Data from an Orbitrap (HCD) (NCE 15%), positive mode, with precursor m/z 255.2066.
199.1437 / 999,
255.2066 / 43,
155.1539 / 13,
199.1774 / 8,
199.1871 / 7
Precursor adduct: [M+H]+. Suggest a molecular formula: C14H26N2O2. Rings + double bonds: 3. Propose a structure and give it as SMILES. CC(C)(C)OC(=O)N1CCC2(CCCNC2)CC1.
